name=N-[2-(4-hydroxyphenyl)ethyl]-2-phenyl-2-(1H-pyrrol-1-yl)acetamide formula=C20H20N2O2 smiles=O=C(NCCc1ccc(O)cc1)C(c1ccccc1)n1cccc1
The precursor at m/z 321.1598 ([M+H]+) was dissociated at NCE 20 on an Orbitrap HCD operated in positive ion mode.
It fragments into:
91.0538, 3.9 / 106.0647, 2.8 / 121.0644, 24.4 / 136.0752, 60.9 / 138.0909, 13.4 / 156.0803, 100.0 / 158.0960, 9.8 / 209.0958, 2.0 / 226.1224, 45.9 / 254.1173, 7.6 / 321.1590, 14.9
